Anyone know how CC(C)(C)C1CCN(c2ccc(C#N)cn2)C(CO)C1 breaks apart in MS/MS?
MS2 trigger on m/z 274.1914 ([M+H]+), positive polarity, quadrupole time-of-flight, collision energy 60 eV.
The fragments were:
ProductMz,INTENSITY,Annotation
103.030,999,C6H3N2+
132.056,418,C7H6N3+
144.056,287,C8H6N3+
105.045,192,C6H5N2+
156.056,124,C9H6N3+
76.018,113,C5H2N+
120.056,110,C6H6N3+
158.071,104,C9H8N3+
146.071,74,C8H8N3+
170.072,67,C10H8N3+
157.063,64,
184.088,57,C11H10N3+
130.041,51,C7H4N3+
119.061,41,C7H7N2+
79.054,39,C6H7+
172.087,36,C10H10N3+
198.102,35,C12H12N3+
81.070,32,C6H9+
131.060,31,C8H7N2+
78.034,28,C5H4N+
Collision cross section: 171.5
